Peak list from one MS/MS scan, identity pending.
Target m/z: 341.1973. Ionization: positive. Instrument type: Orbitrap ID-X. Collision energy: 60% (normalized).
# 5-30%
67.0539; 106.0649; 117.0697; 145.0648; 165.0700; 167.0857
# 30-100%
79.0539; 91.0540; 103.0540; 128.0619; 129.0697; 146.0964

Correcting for [M+H]+, the parent compound comes out at 341.1973 - 1.0073 = 340.1900 Da.
Of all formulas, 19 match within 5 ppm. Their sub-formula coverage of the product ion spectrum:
C19H24N4O2 +0.3 ppm, 100%
C14H25ClN8 +2.8 ppm, 96%
C12H21FN10O +4.8 ppm, 100%
Equal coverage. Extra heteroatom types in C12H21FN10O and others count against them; C19H24N4O2 stands (+0.3 ppm, RDBE 10).
Interpreting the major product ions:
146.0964 C10H12N+, loss of C9H13N3O2
145.0648 C10H9O+, loss of C9H16N4O
106.0649 C7H8N+, loss of C12H17N3O2
103.0540 C8H7+, loss of C11H18N4O2
91.0540 C7H7+, loss of C12H18N4O2; benzyl/tropylium
79.0539 C6H7+, loss of C13H18N4O2
67.0539 C5H7+, loss of C14H18N4O2
ID: O=C(NC1CC1)C(c1ccccc1)n1cc(C2(O)CCCCC2)nn1  FORMULA: C19H24N4O2
